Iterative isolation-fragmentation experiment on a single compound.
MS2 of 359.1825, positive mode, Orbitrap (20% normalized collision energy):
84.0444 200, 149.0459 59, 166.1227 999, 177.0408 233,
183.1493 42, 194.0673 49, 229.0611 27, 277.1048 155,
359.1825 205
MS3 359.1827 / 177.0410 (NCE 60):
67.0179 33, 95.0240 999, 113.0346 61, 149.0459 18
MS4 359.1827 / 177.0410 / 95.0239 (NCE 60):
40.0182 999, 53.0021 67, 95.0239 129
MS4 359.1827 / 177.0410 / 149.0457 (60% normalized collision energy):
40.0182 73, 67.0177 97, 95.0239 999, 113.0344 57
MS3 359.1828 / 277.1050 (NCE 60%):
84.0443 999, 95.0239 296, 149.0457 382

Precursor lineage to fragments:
C17H23N6O3+, minus C10H18N2O gives C7H5N4O2+, minus C3H2N2O gives C4H3N2O+
C17H23N6O3+, minus C10H18N2O gives C7H5N4O2+, minus CO gives C6H5N4O+
C17H23N6O3+, minus C6H10 gives C11H13N6O3+
adduct: [M+H]+
formula: C17H22N6O3
smiles: O=C(Cn1ncn2nccc2c1=O)NC1CC(=O)N(C2CCCCC2)C1
